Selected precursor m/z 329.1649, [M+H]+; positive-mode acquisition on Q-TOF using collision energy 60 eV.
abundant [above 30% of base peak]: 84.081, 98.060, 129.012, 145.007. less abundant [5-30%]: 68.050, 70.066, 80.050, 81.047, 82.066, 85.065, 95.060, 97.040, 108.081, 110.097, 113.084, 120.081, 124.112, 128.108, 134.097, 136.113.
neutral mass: 328.1569
formula: C14H24N4O3S
fragments: 145.007 C4H5N2O2S+; 129.012 C4H5N2OS+; 110.097 C7H12N+; 98.060 C5H8NO+; 84.081 C5H10N+; 82.066 C5H8N+; 80.050 C5H6N+; 68.050 C4H6N+
rdbe: 5
groups: methoxy; tertiary amine; sulfonamide; pyrrolidine; pyrazole
smiles: COC1CC(CN2CCCC2)N(S(=O)(=O)c2cnn(C)c2)C1
